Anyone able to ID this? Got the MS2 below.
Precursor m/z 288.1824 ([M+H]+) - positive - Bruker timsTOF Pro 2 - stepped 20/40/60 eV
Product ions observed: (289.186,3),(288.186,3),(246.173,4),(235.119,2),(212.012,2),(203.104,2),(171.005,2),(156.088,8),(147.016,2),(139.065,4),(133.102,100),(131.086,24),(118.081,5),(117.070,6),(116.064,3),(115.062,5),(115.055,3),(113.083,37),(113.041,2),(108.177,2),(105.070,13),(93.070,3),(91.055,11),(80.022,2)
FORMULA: C15H21N5O
SMILES: Cc1cccc(C(C)NC(=O)N(C)Cc2nnc[nH]2)c1C
